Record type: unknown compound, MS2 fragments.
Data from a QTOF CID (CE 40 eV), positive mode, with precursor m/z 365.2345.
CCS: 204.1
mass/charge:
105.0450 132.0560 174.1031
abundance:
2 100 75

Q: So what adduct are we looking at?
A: [M+H]+
Q: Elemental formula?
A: C22H28N4O
Q: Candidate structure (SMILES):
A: Cc1ccc(OC2CCN(Cc3cnc4c(cnn4C(C)C)c3)CC2)cc1
